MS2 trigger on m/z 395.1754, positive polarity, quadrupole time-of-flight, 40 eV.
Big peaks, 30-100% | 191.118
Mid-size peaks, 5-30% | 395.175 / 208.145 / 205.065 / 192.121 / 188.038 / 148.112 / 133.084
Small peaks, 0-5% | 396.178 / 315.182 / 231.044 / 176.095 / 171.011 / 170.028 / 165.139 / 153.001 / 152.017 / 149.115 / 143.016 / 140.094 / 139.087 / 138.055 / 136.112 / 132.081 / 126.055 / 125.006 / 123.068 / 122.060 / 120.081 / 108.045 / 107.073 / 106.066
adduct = [M+H]+
formula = C18H26N4O4S
smiles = CC(C)(C)c1ccncc1CNC(=O)N1CC2(C1)C(C(N)=O)CCS2(=O)=O
name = N2-[(4-tert-butylpyridin-3-yl)methyl]-5,5-dioxo-5lambda6-thia-2-azaspiro[3.4]octane-2,8-dicarboxamide
